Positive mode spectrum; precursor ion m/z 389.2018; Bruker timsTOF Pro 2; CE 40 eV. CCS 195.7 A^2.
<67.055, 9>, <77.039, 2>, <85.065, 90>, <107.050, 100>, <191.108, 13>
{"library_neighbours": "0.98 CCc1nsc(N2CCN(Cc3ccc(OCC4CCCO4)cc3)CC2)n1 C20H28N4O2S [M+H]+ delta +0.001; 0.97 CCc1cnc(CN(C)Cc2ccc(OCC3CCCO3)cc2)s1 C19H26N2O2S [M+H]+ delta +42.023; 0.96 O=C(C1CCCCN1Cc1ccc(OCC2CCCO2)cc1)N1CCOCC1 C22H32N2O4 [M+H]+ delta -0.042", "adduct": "[M+H]+", "candidate_formulas": "C25H25FN2O (-1.5 ppm), C19H30ClF5 (-2.8 ppm), C20H28N4O2S (+3.2 ppm); 84 CHNOPSFCl formulas within 10 ppm", "formula": "C20H28N4O2S", "fragments": "191.108 C12H15O2+; 107.050 C7H7O+; 85.065 C5H9O+", "smiles": "Cc1nsc(N2CCCN(Cc3ccc(OCC4CCCO4)cc3)CC2)n1"}
